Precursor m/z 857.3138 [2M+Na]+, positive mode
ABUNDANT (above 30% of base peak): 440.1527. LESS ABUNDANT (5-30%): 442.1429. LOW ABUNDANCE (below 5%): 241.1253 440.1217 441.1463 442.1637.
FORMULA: C22H27NO5S
PRECURSOR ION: C44H54N2NaO10S2+
SMILES: COc1ccc(CC(NC(=O)CC2CCS(=O)(=O)C2)c2ccc(OC)cc2)cc1
INSTRUMENT: Bruker timsTOF Pro 2
COLLISION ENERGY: 40 eV
CCS: 286.0
